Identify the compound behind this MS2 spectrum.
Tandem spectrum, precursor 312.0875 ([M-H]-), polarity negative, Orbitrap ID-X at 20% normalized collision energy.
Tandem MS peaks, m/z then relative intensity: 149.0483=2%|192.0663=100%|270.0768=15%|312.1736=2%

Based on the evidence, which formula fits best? C17H15NO5
Library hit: Parcetasal
Propose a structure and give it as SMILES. c1cc(OC2(C)OC(=O)c3ccccc3O2)ccc1NC(C)=O
